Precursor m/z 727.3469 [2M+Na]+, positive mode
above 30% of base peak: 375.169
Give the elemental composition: C21H24N2O3. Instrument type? Bruker timsTOF Pro 2. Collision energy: 40 eV. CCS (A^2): 260.7.
